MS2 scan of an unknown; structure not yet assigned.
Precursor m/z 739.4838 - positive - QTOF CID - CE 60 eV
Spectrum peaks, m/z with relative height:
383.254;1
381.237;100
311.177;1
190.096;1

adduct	[2M+Na]+
neutral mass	358.2481
precursor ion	C38H60N12NaO2+
fragments	381.237 C19H30N6NaO+
formula	C19H30N6O
rdbe	8
groups	amide, tertiary amine, piperidine, pyrazole
smiles	CC(C)n1ccc(C(=O)N(C)CC2CCCN(C)C2c2ccnn2C)n1
